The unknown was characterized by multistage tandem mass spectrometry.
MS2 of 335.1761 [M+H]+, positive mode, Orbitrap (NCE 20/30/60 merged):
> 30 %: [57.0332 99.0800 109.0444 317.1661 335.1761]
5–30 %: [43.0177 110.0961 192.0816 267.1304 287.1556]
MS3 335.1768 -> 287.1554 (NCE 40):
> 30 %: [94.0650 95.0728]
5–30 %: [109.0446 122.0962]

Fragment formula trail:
C18H24FN2O3+ -(CH4O2)-> C17H20FN2O+
{"formula": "C18H23FN2O3", "smiles": "CC1(C(=O)NC2CCN(Cc3ccc(F)cc3)C2=O)CCCOC1"}
